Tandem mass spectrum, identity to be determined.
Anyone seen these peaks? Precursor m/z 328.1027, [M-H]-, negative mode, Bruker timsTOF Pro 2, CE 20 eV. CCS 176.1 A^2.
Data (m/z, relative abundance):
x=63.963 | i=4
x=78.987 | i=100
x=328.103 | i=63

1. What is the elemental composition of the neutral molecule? C15H20FNO4S
2. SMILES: C(CS(C)(=O)=O)C(=O)NCC1CCOC1c1ccc(F)cc1
3. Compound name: N-{[(2R,3S)-2-(4-fluorophenyl)oxolan-3-yl]methyl}-3-methanesulfonylpropanamide
